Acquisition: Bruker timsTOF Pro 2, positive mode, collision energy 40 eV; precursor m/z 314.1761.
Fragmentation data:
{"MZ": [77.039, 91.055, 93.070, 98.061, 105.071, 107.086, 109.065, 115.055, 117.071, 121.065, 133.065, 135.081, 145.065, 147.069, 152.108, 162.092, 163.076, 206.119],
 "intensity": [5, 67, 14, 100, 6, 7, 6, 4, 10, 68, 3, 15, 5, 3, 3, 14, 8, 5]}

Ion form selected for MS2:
[M+H]+
Determine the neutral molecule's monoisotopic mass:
313.1678
Assign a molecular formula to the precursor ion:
C19H24NO3+
Product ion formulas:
121.065 C8H9O+; 98.061 C5H8NO+; 91.055 C7H7+
m/z 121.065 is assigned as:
C8H9O+
Mass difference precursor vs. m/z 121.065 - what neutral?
C11H15NO2
What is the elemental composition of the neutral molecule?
C19H23NO3
Double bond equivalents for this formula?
9
Groups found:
amide; benzene ring
Can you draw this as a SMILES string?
Cc1ccc(OCCNC(=O)CCOc2cccc(C)c2)cc1
